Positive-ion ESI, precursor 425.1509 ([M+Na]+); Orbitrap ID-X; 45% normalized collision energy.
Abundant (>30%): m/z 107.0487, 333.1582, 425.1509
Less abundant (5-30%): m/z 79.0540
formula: C21H26N2O4S
smiles: CCCCOc1ccc(C(=O)Nc2cc(N3CCCS3(=O)=O)ccc2C)cc1
